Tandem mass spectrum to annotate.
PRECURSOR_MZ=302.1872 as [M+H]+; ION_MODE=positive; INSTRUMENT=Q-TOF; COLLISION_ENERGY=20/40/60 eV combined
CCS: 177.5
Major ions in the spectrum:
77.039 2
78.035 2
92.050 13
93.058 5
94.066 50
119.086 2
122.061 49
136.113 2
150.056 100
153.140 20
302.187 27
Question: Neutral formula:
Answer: C17H23N3O2
Question: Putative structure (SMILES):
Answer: Cc1ccn(Cc2nc(C3CC(C)CC(C)C3)no2)c(=O)c1
Question: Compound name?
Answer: 1-{[3-(3,5-dimethylcyclohexyl)-1,2,4-oxadiazol-5-yl]methyl}-4-methyl-1,2-dihydropyridin-2-one
